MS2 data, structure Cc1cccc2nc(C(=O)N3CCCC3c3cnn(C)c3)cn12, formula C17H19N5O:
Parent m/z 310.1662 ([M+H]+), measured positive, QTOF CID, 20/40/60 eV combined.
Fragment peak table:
77.0385:5 95.0612:6 104.0496:16 131.0608:34 135.0921:23 159.0558:100 228.1140:38 310.1663:29
CCS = 171.8
